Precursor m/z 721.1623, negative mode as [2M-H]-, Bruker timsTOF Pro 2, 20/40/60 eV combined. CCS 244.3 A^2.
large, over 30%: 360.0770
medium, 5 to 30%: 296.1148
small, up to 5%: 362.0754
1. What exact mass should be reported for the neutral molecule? 361.0845
2. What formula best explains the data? C15H15N5O4S
3. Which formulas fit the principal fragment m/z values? 360.0770 C15H14N5O4S-
